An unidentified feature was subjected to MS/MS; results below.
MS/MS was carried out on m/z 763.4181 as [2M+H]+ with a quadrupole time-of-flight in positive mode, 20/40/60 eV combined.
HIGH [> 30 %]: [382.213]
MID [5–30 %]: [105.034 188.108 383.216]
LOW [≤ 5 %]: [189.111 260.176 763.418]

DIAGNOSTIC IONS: 105.034 = benzoyl
FORMULA: C22H27N3O3
RDBE: 11
GROUPS: amide, benzene ring, pyridine, piperidine
SMILES: CC(C)c1cc(C(=O)N(C)C2CCN(C(=O)c3ccccc3)CC2)cc(O)n1
